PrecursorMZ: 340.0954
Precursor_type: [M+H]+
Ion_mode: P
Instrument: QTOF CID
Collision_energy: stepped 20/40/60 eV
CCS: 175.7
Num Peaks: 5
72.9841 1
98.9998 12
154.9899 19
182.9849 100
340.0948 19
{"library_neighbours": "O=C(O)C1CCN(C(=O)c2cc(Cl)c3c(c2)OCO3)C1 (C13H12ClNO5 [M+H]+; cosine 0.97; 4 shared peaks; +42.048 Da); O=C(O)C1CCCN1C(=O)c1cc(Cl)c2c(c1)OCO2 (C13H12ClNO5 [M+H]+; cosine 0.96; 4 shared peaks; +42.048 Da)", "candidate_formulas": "C16H18ClNO5 (+2.3 ppm), C17H19ClFNOS (+6.3 ppm), C10H18F4NO5P (+6.6 ppm), C9H18ClF4N5S (-7.8 ppm); 82 CHNOPSFCl formulas within 10 ppm", "formula": "C16H18ClNO5", "fragments": "182.9849 C8H4ClO3+; 154.9899 C7H4ClO2+; 98.9998 C5H4Cl+", "smiles": "O=C(O)CCC1CCCN(C(=O)c2cc(Cl)c3c(c2)OCO3)C1"}
